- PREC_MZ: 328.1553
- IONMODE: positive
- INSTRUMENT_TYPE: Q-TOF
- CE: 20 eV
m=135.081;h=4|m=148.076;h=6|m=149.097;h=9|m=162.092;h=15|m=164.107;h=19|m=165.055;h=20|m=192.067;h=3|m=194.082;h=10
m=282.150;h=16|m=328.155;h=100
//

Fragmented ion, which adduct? [M+H]+. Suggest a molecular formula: C19H21NO4. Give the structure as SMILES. C(C(=O)O)(c1cccc(OC)c1)N1CCc2cc(OC)ccc2C1.
